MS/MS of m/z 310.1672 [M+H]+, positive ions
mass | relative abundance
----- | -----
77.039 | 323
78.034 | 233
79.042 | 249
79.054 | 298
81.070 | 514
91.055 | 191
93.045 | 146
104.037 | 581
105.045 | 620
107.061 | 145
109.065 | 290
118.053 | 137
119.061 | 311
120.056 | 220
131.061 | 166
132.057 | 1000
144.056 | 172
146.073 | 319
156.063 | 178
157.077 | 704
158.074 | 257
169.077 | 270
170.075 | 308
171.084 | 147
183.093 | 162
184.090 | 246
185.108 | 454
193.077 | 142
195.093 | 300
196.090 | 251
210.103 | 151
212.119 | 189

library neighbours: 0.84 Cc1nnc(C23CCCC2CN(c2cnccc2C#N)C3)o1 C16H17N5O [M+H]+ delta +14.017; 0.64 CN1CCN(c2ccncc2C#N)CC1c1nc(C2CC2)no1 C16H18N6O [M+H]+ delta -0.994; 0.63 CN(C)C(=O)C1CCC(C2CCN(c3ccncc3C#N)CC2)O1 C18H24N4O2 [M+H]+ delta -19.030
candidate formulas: C17H19N5O (+3.1 ppm), C12H19F4N5 (+7.3 ppm), C14H29ClNO2P (-8.2 ppm); 20 CHNOPSFCl formulas within 10 ppm
formula: C17H19N5O
fragments: 185.108 C12H13N2+, 157.077 C10H9N2+, 146.073 C8H8N3+, 132.057 C7H6N3+, 119.061 C7H7N2+, 105.045 C6H5N2+, 104.037 C6H4N2+, 81.070 C6H9+
smiles: CCc1nnc(C23CCCC2CN(c2cnccc2C#N)C3)o1
instrument: Bruker timsTOF Pro 2
collision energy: 60 eV
ccs: 179.6
